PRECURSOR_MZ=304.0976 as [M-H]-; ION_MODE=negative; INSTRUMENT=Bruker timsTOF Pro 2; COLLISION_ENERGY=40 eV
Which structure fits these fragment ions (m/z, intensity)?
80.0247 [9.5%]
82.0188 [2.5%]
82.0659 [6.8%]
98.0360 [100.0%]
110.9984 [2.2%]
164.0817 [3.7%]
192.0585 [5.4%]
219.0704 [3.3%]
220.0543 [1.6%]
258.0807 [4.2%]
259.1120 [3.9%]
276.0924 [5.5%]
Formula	C14H16ClN5O
Smiles	O=C(Cn1cnnn1)NC1(c2cccc(Cl)c2)CCCC1
